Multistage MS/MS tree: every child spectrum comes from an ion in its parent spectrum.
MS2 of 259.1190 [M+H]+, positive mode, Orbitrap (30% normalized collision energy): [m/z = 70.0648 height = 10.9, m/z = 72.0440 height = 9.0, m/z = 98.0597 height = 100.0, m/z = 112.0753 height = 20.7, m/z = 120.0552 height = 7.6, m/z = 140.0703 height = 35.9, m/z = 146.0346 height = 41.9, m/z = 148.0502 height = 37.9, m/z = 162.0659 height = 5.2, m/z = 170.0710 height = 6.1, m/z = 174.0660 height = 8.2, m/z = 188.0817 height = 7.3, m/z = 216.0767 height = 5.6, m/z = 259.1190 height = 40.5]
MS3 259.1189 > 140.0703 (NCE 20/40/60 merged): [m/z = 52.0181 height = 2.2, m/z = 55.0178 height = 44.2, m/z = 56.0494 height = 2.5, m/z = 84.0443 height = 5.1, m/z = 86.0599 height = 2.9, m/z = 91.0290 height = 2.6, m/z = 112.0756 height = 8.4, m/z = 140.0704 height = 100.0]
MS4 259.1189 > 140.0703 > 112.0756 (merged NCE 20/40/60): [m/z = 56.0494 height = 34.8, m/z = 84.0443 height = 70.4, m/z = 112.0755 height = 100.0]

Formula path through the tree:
C13H15N4O2+ -(C6H5N3)-> C7H10NO2+ -(CO)-> C6H10NO+
Question: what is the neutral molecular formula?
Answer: C13H14N4O2
Question: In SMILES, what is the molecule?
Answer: O1CCN(C(=O)c2cnn3ccncc23)C2(CC2)C1
